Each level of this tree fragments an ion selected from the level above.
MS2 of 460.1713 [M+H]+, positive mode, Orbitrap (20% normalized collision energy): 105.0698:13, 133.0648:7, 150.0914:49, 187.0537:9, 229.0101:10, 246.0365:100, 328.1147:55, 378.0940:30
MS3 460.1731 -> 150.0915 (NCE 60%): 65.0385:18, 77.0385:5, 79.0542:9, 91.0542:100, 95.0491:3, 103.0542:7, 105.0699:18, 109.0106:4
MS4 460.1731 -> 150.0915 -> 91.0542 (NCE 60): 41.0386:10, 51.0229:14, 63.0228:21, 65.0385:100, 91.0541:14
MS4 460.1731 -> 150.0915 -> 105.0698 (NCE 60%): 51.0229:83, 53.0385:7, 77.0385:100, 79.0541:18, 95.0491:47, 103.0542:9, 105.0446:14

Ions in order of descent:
C23H30N3O3S2+ -(C14H18N2O2S2)-> C9H12NO+ -(C2H5NO)-> C7H7+
C23H30N3O3S2+ -(C14H18N2O2S2)-> C9H12NO+ -(CH3NO)-> C8H9+
{"formula": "C23H29N3O3S2", "smiles": "CN(C1CCCCC1)S(=O)(=O)c1ccc(NC(=S)NC(=O)CCc2ccccc2)cc1"}
